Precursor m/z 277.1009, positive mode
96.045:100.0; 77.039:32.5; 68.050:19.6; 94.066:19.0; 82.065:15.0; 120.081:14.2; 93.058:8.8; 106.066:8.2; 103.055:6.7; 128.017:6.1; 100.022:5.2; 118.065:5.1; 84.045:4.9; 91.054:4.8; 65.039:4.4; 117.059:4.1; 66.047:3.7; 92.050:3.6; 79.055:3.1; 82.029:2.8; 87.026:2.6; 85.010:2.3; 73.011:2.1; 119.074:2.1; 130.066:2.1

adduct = [M+H]+
formula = C14H16N2O2S
diagnostic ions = 77.039 = phenyl
groups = amide, thioether, benzene ring
smiles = Cc1cc(CSC(C)C(=O)Nc2ccccc2)on1
instrument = Bruker timsTOF Pro 2
collision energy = 60 eV
ccs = 158.1
